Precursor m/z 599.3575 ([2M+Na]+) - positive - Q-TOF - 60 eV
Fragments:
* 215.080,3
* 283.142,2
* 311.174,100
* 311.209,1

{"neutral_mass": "288.1838", "formula": "C17H24N2O2", "precursor_ion": "C34H48N4NaO4+", "smiles": "O=C(Nc1ncccc1OCC1CCCCC1)C1CCC1"}
